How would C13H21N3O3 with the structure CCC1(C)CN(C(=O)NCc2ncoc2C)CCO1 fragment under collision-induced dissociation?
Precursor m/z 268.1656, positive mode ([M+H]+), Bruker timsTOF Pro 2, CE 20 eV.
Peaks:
* 130.123 | 100
* 96.045 | 45
* 268.166 | 34
* 173.129 | 29
* 139.051 | 23
* 156.102 | 22
* 113.071 | 8
* 87.081 | 5
* 128.107 | 4
* 88.040 | 3
* 70.030 | 3
CCS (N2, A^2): 163.1
